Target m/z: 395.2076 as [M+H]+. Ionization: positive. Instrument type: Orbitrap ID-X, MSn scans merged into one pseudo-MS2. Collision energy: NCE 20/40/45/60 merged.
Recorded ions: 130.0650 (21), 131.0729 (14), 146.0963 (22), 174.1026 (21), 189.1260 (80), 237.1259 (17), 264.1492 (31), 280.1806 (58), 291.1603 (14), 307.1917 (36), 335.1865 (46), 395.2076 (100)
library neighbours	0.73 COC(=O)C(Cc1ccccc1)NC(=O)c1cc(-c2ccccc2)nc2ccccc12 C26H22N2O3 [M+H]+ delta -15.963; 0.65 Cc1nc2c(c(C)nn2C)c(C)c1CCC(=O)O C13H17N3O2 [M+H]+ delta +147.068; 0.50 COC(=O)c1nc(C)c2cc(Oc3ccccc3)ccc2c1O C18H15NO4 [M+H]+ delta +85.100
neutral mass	394.2005
candidate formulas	C22H26N4O3 (-0.4 ppm), C15H31F4N2O3P (-1.3 ppm), C15H32ClN6O2P (-2.4 ppm); 35 CHNOPSFCl formulas within 5 ppm
formula	C22H26N4O3
fragments	335.1865 C20H23N4O+; 307.1917 C19H23N4+; 189.1260 C11H15N3+
name	EiM08-20278
smiles	COC(=O)C(Cc1ccccc1)NC(=O)c1cc(C(C)C)nc2c1c(C)nn2C
